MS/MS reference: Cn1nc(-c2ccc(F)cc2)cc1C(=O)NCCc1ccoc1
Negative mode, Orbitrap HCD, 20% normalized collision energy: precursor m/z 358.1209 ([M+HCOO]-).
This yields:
1) 312.1160 | 100 C17H15FN3O2-
2) 175.0677 | 26 C10H8FN2-
3) 44.9979 | 49
